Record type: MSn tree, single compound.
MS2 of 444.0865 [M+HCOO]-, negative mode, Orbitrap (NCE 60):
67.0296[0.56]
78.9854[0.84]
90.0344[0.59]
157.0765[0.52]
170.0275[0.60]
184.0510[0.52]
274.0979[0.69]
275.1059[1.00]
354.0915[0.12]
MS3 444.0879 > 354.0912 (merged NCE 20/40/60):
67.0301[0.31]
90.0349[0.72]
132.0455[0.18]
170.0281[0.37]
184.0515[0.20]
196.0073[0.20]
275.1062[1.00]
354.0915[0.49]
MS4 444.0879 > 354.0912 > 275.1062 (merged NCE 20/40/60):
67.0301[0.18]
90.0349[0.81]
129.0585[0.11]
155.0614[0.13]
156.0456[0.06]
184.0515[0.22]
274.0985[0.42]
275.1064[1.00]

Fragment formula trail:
C20H18N3O7S- -(C2H2O4)-> C18H16N3O3S- -(CH3O2S)-> C17H13N3O-
{"formula": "C19H17N3O5S", "smiles": "CS(=O)(=O)c1cc(NC(=O)c2ccc(Cn3cccn3)cc2)cc(C(=O)O)c1"}
